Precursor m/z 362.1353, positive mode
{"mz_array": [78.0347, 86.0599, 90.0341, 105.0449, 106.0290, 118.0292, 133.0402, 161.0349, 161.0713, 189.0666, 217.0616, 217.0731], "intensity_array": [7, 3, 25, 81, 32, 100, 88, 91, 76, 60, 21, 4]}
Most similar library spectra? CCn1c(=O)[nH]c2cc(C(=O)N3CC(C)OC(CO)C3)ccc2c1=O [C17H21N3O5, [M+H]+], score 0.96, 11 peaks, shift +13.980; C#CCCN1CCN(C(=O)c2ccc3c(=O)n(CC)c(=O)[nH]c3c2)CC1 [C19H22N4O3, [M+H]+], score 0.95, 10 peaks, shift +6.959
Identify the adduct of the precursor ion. [M+H]+
Formula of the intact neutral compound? C17H19N3O6
Enter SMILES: CCn1c(=O)[nH]c2cc(C(=O)N3CCOC(CC(=O)O)C3)ccc2c1=O
Instrument: Bruker timsTOF Pro 2
Collision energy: 60 eV
Collision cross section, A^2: 186.6
